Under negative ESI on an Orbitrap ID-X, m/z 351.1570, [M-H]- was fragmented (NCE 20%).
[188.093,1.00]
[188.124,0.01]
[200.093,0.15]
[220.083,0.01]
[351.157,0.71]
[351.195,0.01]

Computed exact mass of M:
352.1648
Formula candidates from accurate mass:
C17H30ClFO2S (+1.0 ppm), C18H20N6O2 (-1.4 ppm), C17H24N2O6 (+2.4 ppm), C15H21FN6O3 (-4.7 ppm); 31 CHNOPSFCl formulas within 5 ppm
Which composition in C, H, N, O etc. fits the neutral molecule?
C18H20N6O2
Functional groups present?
amide, methoxy, benzene ring, pyrazole
Enter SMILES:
CCc1nc(C2CN(C(=O)c3ccc(OC)cc3)Cc3cn[nH]c32)n[nH]1
Give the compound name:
3-ethyl-5-[5-(4-methoxybenzoyl)-2H,4H,5H,6H,7H-pyrazolo[4,3-c]pyridin-7-yl]-4H-1,2,4-triazole
